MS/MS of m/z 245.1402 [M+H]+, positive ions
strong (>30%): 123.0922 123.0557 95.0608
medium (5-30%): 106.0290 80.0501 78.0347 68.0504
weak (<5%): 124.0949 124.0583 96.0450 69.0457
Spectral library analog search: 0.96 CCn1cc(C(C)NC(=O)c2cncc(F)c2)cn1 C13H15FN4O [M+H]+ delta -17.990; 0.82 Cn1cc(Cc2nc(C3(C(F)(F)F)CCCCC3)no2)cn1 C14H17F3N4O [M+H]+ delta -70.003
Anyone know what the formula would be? C13H16N4O
Can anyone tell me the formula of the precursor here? C13H17N4O+
State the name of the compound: N-[1-(1-ethyl-1H-pyrazol-4-yl)ethyl]pyridine-3-carboxamide
2D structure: CCn1cc(C(C)NC(=O)c2cccnc2)cn1
MS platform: Bruker timsTOF Pro 2
Collision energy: 40 eV
Collision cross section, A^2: 163.6
